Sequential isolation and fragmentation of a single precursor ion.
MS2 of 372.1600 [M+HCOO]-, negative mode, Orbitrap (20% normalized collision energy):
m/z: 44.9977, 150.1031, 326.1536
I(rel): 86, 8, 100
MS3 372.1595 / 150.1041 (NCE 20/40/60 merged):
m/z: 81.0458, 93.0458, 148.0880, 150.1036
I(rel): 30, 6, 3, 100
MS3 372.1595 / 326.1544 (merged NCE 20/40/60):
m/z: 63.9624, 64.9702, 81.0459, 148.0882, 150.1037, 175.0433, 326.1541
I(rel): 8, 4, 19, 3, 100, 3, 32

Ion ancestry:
C16H26N3O5S-, minus C8H14O5S gives C8H12N3-
C16H26N3O5S-, minus CH2O2 gives C15H24N3O3S-
FORMULA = C15H25N3O3S
SMILES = O=S(=O)(CCC1CCCOC1)N1CCCC(c2ccn[nH]2)C1
